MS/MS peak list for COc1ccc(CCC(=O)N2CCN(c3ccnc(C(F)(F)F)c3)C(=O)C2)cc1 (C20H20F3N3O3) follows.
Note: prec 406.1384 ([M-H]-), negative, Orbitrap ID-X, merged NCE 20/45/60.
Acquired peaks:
# above 30% of base peak
161.0323 406.1383 187.0479
# 5-30%
160.0372 179.0704 228.0734 96.0084 106.0418 218.0811 98.0241 146.0217 390.1057 202.0501
# below 5%
147.0356 244.0695 41.9980
